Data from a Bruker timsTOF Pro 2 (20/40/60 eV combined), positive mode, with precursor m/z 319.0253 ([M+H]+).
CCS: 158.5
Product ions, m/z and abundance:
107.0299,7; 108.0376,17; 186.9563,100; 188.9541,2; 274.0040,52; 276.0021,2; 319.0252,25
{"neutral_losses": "CH3NO (formamide (or NH3 + CO)) to 274.0040", "formula": "C12H13BrF2N2O", "smiles": "NC(=O)C1CC(F)CN1Cc1cc(Br)ccc1F", "name": "rac-(2R,4S)-1-[(5-bromo-2-fluorophenyl)methyl]-4-fluoropyrrolidine-2-carboxamide"}
